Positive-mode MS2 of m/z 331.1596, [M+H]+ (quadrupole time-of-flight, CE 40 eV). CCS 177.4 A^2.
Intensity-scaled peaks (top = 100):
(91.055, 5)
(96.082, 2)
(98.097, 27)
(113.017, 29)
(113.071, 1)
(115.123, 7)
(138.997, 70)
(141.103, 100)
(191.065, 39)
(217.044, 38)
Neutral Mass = 330.1514
Precursor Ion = C17H23N4OS+
Fragments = 191.065 C10H11N2S+; 141.103 C7H13N2O+; 138.997 C5H3N2OS+
Diagnostic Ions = 91.055 = benzyl/tropylium
Formula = C17H22N4OS
Rdbe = 9
Groups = tertiary amine; urea; benzene ring; piperidine; thiazole
Smiles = CN1CCC(NC(=O)Nc2nc(Cc3ccccc3)cs2)CC1
